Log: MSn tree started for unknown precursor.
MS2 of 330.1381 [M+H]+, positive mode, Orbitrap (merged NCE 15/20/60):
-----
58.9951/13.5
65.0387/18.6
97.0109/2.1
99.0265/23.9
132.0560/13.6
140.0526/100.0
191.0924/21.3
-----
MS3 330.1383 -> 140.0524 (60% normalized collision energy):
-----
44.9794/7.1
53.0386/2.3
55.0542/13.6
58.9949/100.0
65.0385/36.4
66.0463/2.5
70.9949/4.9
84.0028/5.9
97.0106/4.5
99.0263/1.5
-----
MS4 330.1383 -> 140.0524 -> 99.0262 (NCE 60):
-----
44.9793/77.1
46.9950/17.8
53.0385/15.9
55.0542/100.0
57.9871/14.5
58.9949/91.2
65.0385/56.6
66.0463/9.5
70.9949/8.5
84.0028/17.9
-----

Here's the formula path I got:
C16H20N5OS+ -(C9H10N4O)-> C7H10NS+ -(C2H3N)-> C5H7S+
formula	C16H19N5OS
smiles	Cc1nc(C)c(C(C)N(C)C(=O)Cn2ncc3cccnc32)s1
